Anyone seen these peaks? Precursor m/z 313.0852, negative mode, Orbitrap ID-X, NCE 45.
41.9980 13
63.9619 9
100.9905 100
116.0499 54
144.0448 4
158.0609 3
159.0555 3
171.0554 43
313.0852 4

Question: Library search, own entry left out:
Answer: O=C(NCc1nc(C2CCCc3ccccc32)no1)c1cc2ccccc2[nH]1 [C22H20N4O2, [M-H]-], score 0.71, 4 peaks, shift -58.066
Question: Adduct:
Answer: [M-H]-
Question: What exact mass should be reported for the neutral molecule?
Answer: 314.0934
Question: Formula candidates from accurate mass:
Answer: C14H19O6P (+1.8 ppm), C15H15N4O2P (-2.5 ppm), C16H15ClN4O (-3.1 ppm), C13H18N2O5S (-3.7 ppm), C11H17F3N2O3S (+4.1 ppm); 32 CHNOPSFCl formulas within 5 ppm
Question: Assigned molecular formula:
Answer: C16H15ClN4O
Question: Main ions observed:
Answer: 171.0554 C10H7N2O-; 144.0448 C9H6NO-; 116.0499 C8H6N-; 100.9905 C3H2ClN2-; 41.9980 CNO-
Question: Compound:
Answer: 2-{3-[(4-chloro-1H-pyrazol-1-yl)methyl]azetidine-1-carbonyl}-1H-indole
Question: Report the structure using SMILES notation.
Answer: O=C(c1cc2ccccc2[nH]1)N1CC(Cn2cc(Cl)cn2)C1
